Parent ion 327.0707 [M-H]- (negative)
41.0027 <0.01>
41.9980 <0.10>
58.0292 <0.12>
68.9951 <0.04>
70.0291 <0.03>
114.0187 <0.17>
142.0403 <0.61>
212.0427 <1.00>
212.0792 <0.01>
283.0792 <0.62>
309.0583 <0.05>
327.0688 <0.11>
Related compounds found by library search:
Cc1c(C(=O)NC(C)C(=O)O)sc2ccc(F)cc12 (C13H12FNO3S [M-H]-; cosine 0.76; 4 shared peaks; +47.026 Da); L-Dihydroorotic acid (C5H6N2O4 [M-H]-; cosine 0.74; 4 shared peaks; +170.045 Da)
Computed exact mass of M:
328.0783
Which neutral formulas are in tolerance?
C13H11F3N4O3 (-1.1 ppm), C18H16O4S (+3.2 ppm), C16H18F2OS2 (+3.8 ppm); 43 CHNOPSFCl formulas within 5 ppm
Neutral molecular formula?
C13H11F3N4O3
Hallmark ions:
41.9980 = cyanate
Connectivity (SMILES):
NC(=O)CC(Nc1nc(C(F)(F)F)nc2ccccc12)C(=O)O
Instrument:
Orbitrap ID-X
Collision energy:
NCE 20/30/60 merged
